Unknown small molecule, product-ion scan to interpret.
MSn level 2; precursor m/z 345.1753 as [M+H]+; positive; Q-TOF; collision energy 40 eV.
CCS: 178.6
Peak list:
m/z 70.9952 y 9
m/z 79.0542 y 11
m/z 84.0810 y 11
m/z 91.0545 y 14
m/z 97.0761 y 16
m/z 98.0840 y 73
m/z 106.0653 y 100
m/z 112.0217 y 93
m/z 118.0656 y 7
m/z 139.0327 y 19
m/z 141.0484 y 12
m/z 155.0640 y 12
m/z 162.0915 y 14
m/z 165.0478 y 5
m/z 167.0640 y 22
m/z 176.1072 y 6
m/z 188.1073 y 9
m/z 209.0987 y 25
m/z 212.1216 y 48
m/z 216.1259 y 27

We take [M+H]+, so the intact neutral weighs 345.1753 - 1.0073 = 344.1680 Da.
How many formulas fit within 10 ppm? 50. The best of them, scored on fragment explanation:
C15H25FN4O2S -0.6 ppm, 100%
C16H29N2O2PS -2.1 ppm, 91%
C18H24N4OS +2.7 ppm, 100%
C15H28N4OS2 -7.1 ppm, 93%
Result: C18H24N4OS (+2.7 ppm, RDBE 9). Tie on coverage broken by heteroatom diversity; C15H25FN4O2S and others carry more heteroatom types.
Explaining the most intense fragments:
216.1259 C13H16N2O+, loss of C5H9N2S
212.1216 C10H18N3S+, loss of C8H7NO
112.0217 C5H6NS+, loss of C13H19N3O
106.0653 C7H8N+, loss of C11H17N3OS
98.0840 C5H10N2+, loss of C13H15N2OS
Each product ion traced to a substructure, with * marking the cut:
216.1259 *C(C(=O)N1CCCN(*)CC1)c1ccccc1
212.1216 *N1CCCN(Cc2csc(C)n2)CC1
112.0217 *Cc1csc(C)n1
106.0653 *C(N)c1ccccc1
Note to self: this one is Cc1nc(CN2CCCN(C(=O)C(N)c3ccccc3)CC2)cs1, C18H24N4OS.
